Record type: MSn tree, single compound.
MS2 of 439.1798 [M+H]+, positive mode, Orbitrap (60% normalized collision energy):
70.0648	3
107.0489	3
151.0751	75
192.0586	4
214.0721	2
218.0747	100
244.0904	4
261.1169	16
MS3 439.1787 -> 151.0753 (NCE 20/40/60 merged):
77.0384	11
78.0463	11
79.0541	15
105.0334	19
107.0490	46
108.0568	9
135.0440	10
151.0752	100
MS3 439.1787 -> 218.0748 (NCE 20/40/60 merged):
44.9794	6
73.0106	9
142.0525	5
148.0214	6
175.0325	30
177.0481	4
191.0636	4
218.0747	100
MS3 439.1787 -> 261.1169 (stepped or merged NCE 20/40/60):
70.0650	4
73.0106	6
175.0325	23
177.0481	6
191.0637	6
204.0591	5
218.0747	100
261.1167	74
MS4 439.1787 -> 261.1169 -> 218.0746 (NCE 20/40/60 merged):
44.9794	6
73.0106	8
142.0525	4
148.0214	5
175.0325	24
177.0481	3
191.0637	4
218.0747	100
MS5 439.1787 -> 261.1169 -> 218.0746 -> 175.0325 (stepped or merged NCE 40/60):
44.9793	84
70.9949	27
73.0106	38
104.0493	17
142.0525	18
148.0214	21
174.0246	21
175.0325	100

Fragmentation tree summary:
C23H27N4O3S+ -(C14H16N4OS)-> C9H11O2+
C23H27N4O3S+ -(C12H15NO3)-> C11H12N3S+
C23H27N4O3S+ -(C10H10O3)-> C13H17N4S+ -(C2H5N)-> C11H12N3S+ -(C2H5N)-> C9H7N2S+
What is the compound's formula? C23H26N4O3S
Q: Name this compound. 2-(3,4-DIMETHOXYPHENYL)-1-{4-[5-(4-METHYL-1,3-THIAZOL-2-YL)PYRIDIN-2-YL]PIPERAZIN-1-YL}ETHAN-1-ONE
Q: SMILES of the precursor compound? COc1ccc(CC(=O)N2CCN(c3ccc(-c4nc(C)cs4)cn3)CC2)cc1OC
